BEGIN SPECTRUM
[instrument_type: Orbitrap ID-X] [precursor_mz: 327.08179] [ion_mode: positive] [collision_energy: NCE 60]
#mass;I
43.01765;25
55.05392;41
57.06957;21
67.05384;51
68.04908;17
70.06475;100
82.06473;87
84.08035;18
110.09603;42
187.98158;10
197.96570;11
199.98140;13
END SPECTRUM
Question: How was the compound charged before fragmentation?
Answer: [M+H]+
Question: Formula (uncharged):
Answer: C13H19BrN4O
Question: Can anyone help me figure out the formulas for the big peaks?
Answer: 82.06473 C5H8N+; 70.06475 C4H8N+; 67.05384 C5H7+
Question: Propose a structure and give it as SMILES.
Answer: Brc1cnc(NC2CCN(C3CCOCC3)C2)nc1
